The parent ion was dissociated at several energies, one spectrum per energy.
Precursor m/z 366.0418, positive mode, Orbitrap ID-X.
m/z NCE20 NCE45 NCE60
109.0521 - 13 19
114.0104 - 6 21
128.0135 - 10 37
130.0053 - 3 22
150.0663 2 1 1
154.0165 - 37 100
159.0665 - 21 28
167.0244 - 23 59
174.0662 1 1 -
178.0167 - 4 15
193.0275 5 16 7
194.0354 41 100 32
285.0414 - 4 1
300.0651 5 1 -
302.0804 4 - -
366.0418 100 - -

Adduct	[M+H]+
Formula	C14H12ClN5O3S
Smiles	COc1cncc(S(=O)(=O)Nc2ccn(-c3ncccc3Cl)n2)c1
